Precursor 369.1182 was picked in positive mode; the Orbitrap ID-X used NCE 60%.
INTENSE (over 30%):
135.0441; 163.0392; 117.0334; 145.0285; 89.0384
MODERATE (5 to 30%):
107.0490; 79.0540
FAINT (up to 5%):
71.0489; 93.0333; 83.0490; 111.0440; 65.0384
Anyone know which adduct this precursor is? [M+H]+. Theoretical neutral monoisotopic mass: 368.1107. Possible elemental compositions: C11H19ClF2N8S (-0.2 ppm), C17H20O9 (+0.5 ppm), C15H22F2O6S (+1.1 ppm), C10H23ClF2N4O4S (+3.4 ppm); 64 CHNOPSFCl formulas within 5 ppm. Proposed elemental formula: C17H20O9. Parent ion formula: C17H21O9+. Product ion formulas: 163.0392 C9H7O3+, 135.0441 C8H7O2+, 117.0334 C8H5O+. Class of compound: Alcohols and polyols. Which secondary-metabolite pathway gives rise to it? Shikimates and Phenylpropanoids / Phenylpropanoids (C6-C3) / Cinnamic acids and derivatives. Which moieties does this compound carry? ester; phenol; alcohol; methoxy; benzene ring. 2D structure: C(=CC(=O)OC1CC(O)(C(=O)OC)CC(O)C1O)c1ccc(O)c(O)c1. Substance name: Methyl chlorogenate.
